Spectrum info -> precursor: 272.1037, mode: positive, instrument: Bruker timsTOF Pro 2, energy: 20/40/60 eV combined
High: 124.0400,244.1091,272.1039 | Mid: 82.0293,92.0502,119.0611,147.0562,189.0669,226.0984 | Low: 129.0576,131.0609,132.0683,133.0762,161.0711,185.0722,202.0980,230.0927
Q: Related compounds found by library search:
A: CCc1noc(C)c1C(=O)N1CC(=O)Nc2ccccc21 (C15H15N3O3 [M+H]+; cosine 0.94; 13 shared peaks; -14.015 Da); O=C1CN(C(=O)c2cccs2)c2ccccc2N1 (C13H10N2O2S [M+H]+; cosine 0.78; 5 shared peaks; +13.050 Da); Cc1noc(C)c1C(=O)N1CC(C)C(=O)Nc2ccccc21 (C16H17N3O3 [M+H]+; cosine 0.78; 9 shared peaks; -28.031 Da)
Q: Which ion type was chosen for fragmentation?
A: [M+H]+
Q: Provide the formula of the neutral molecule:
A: C14H13N3O3
Q: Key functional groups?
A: amide; lactam; benzene ring
Q: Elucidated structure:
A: Cc1noc(C)c1C(=O)N1CC(=O)Nc2ccccc21
